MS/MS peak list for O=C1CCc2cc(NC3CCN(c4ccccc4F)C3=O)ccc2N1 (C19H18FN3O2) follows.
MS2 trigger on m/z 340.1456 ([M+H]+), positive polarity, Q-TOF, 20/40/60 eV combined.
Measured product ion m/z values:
mass/charge	I(rel)
107.0734	0.09
119.0639	0.03
120.0689	0.05
124.0562	0.20
133.0765	0.25
134.0842	0.21
162.0796	1.00
189.1029	0.47
229.0976	0.17
340.1465	0.12
